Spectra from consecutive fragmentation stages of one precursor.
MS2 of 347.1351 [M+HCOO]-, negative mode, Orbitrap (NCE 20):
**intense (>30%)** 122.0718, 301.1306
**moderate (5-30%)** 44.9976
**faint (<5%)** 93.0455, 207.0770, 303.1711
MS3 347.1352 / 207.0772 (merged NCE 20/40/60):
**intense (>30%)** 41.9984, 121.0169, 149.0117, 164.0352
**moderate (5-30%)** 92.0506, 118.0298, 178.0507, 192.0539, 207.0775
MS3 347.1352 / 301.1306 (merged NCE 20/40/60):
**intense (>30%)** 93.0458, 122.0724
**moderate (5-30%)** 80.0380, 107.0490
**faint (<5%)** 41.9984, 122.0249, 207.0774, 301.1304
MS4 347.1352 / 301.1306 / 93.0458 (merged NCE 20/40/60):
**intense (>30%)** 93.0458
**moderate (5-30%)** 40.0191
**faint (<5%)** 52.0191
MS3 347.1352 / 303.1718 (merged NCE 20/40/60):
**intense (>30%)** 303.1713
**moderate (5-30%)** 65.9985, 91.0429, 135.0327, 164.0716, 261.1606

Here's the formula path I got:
C16H19N4O5-, minus C6H8N2O2 gives C10H11N2O3-
C16H19N4O5-, minus CH2O2 gives C15H17N4O3-, minus C10H12N2O3 gives C5H5N2-
FORMULA: C15H18N4O3
SMILES: c1(OC)ccc(NC(=O)N2CCc3nc[nH]c3C2)cc1OC
NAME: N-(3,4-DIMETHOXYPHENYL)-1H,4H,5H,6H,7H-IMIDAZO[4,5-C]PYRIDINE-5-CARBOXAMIDE
